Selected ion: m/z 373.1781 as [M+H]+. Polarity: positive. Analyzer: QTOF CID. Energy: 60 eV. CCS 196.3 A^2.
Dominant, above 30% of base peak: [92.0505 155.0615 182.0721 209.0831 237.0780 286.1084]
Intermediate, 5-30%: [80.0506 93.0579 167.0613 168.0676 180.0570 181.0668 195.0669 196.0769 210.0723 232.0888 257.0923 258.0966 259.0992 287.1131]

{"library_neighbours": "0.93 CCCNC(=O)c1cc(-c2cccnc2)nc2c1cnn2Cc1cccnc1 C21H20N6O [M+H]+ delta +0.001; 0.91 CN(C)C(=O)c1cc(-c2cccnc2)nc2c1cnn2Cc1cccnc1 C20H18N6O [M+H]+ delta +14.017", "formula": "C21H20N6O", "fragments": "286.1084 C17H12N5+, 237.0780 C13H9N4O+, 209.0831 C12H9N4+, 93.0579 C6H7N+, 92.0505 C6H6N+", "rdbe": "15", "smiles": "c1ccncc1-c1cc(C(=O)N(C)CC)c2cnn(Cc3cccnc3)c2n1"}
